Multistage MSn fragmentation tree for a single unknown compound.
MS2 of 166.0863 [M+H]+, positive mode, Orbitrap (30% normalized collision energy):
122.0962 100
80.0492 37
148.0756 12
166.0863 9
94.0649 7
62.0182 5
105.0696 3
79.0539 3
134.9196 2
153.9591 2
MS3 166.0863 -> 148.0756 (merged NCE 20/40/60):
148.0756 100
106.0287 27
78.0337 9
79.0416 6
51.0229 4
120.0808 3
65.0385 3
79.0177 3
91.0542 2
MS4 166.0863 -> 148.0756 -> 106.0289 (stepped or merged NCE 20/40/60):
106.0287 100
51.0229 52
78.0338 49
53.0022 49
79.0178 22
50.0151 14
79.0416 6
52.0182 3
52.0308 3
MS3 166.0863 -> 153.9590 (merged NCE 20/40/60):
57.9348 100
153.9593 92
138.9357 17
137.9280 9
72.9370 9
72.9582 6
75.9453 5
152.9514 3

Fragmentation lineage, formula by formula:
C9H12NO2+ -(H2O)-> C9H10NO+ -(C3H6)-> C6H4NO+
Question: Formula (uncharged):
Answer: C9H11NO2
Question: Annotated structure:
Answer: OC(=O)c1cc2n(c1)CCCC2
